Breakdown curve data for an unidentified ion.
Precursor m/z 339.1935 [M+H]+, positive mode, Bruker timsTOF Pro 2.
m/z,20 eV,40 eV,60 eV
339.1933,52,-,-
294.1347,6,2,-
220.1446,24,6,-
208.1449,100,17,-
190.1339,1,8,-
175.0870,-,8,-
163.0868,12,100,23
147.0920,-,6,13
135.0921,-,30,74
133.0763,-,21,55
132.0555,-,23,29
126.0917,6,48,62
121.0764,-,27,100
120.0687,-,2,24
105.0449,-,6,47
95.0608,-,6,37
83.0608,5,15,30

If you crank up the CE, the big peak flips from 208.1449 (C11H18N3O+) to 121.0764 (C7H9N2+).
Q: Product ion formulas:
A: 220.1446 C12H18N3O+; 208.1449 C11H18N3O+; 163.0868 C9H11N2O+; 147.0920 C9H11N2+; 135.0921 C8H11N2+; 133.0763 C8H9N2+; 132.0555 C7H6N3+; 126.0917 C7H12NO+
Q: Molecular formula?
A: C18H22N6O
Q: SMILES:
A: c1ccnc(C#N)c1NCC1CCC(=O)N(CC)C1c1nccn1C
